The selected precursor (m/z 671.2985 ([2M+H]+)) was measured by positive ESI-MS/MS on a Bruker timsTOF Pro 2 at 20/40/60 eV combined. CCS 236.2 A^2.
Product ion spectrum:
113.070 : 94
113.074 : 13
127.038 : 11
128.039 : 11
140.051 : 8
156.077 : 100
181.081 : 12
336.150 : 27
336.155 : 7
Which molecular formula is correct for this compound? C17H19F2N3O2. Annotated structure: c1cc(F)cc(F)c1C1(NC(=O)NCc2cc(C)on2)CCCC1.
